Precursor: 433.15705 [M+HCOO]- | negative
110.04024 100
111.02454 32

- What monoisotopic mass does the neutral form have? 388.1587
- Give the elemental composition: C24H21FN2O2
- Note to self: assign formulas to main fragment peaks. 111.02454 C9H3-
- Determine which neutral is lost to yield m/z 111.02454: C16H19FN2O4
- What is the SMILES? O=C(COc1ccc(F)cc1)NCC(c1ccccc1)c1c[nH]c2ccccc12
- Which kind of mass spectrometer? Orbitrap ID-X
- Collision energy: NCE 60
